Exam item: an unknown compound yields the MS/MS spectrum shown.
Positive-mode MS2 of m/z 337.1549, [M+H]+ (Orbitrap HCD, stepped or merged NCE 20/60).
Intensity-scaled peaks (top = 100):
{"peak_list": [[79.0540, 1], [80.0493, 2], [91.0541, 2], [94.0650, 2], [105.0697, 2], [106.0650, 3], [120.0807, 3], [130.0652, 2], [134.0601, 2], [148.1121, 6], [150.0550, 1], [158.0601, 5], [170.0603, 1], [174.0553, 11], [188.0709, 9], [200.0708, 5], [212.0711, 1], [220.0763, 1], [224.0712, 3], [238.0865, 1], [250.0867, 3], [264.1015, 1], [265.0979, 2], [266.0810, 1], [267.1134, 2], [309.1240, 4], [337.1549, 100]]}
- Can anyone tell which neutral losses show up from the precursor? C2H4 (ethylene) to 309.1240
- MolecularFormula: C20H20N2O3
- Any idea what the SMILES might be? O=C1CC23C=CCN4CCC5c6cc7c(cc6N1C5(CC2)C43)OCO7
- State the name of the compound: Schizozygine
- From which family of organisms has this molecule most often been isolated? Apocynaceae
